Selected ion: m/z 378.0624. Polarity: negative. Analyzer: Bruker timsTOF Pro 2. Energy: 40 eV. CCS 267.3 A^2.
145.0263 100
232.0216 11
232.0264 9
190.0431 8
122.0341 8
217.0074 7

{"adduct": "[M-H]-", "candidate_formulas": "C18H13ClF3N3O (-0.7 ppm), C12H19FN5O2PS2 (-1.3 ppm), C14H14F4N3O3P (-3.2 ppm), C12H15ClF5N3O3 (-6.7 ppm); 147 CHNOPSFCl formulas within 10 ppm", "formula": "C18H13ClF3N3O", "precursor_ion": "C18H12ClF3N3O-", "rdbe": "12", "smiles": "Cc1cc(NC(=O)c2ccccc2C(F)(F)F)nn1-c1ccc(Cl)cc1"}
